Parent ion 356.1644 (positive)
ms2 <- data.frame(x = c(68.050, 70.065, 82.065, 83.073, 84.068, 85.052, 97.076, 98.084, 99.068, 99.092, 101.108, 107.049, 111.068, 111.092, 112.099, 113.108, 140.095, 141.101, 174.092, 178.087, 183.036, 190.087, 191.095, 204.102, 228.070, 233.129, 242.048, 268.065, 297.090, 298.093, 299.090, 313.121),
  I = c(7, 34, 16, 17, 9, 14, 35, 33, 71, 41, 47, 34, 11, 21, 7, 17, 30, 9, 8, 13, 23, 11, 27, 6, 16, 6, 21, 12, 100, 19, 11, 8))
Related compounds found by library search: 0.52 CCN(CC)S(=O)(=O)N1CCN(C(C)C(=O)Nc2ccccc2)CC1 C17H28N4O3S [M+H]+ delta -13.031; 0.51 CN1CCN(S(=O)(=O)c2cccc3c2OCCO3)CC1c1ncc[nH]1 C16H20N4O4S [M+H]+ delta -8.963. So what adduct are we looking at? [M+H]+. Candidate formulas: C16H22F5NO2 (+0.2 ppm), C16H25N3O4S (+1.5 ppm), C15H27ClFNO5 (+2.7 ppm), C15H28F2NO2PS (+7.0 ppm), C20H17N7 (+7.3 ppm); 57 CHNOPSFCl formulas within 10 ppm. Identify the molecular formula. C16H25N3O4S. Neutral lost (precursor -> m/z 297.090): C3H9N. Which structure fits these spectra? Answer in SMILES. C1CN(C)CCN1C(=O)COc1ccc(S(=O)(=O)NC(C)C)cc1. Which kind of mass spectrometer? Bruker timsTOF Pro 2. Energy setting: 40 eV. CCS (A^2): 179.1.
